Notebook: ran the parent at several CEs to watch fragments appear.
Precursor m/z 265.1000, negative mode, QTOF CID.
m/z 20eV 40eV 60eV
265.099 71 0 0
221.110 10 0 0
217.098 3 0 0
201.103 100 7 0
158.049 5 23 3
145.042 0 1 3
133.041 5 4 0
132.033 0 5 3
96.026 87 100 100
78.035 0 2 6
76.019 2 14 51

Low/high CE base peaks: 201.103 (C12H13N2O-) / 96.026 (C5H3FN-).
Question: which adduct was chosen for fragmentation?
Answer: [M-H]-
Question: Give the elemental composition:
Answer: C13H15FN2O3
Question: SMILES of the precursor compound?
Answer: O=C(NC1(C(=O)O)CCCCC1)c1ccncc1F
